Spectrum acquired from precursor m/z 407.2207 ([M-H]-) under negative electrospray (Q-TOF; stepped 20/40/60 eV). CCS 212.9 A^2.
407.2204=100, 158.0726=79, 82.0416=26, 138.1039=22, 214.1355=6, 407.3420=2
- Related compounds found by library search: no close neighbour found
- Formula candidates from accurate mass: C13H30FN10O2P (+1.2 ppm), C22H28N6O2 (+1.5 ppm), C26H32O4 (-5.1 ppm); 67 CHNOPSFCl formulas within 10 ppm
- Anyone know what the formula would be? C22H28N6O2
- Groups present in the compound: amide; benzene ring; pyrazole
- Which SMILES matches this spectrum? C(C(C)C)n1nccc1NC(=O)C(=O)Nc1cc(-c2ccccc2)nn1C(C)(C)C
